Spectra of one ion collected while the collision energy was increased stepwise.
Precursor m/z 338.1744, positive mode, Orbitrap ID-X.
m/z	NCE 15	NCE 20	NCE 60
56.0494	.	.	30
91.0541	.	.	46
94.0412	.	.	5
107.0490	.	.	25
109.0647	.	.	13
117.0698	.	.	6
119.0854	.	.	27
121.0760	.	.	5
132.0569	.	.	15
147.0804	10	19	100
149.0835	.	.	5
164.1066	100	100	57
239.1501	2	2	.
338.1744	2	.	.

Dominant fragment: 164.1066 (C10H14NO+) at low energy, 147.0804 (C10H11O+) at high energy.
ADDUCT	[M+H]+
FRAGMENTS	164.1066 C10H14NO+; 147.0804 C10H11O+; 132.0569 C9H8O+; 119.0854 C9H11+; 109.0647 C7H9O+; 107.0490 C7H7O+; 91.0541 C7H7+; 56.0494 C3H6N+
FORMULA	C21H23NO3
SMILES	COc1cccc(C2(NC(=O)C3CCCc4c(O)cccc43)CC2)c1
